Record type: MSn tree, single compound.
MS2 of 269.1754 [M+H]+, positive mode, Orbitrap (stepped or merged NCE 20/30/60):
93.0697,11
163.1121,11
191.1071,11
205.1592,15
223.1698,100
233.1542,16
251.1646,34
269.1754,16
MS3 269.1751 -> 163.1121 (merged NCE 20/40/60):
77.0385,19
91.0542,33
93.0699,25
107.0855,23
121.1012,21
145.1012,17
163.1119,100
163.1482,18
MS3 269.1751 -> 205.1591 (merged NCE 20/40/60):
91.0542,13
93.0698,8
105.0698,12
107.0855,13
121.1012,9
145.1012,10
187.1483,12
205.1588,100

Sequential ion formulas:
C15H25O4+ -(C4H10O3)-> C11H15O+
C15H25O4+ -(CH4O3)-> C14H21O+
Formula	C15H24O4
Class	Prenol lipids / Monoterpenoids
Name	Acoric acid
Smiles	CC(C)C(=O)C1(C(C)CC(=O)O)CCC(C)C(=O)C1
Reported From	Solanum lycopersicum
